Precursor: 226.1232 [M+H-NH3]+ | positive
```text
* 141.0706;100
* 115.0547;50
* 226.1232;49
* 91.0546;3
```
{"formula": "C15H18N2O", "fragments": "141.0706 C11H9+", "diagnostic_ions": "91.0546 = benzyl/tropylium", "smiles": "CC(CN)NC(=O)Cc1cccc2ccccc12", "instrument": "Bruker timsTOF Pro 2", "collision_energy": "20/40/60 eV combined", "ccs": "150.0"}
